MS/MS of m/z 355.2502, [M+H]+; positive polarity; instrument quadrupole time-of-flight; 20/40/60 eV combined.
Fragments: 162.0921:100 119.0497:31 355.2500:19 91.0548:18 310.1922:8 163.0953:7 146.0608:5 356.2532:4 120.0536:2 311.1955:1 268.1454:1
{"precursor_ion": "C21H31N4O+", "fragments": "310.1922 C19H24N3O+, 162.0921 C10H12NO+, 146.0608 C9H8NO+, 119.0497 C8H7O+, 91.0548 C7H7+", "formula": "C21H30N4O", "name": "dimethyl({2-[4-(1-propyl-1H-pyrazol-5-yl)piperidine-1-carbonyl]phenyl}methyl)amine", "smiles": "CCCn1nccc1C1CCN(C(=O)c2ccccc2CN(C)C)CC1"}
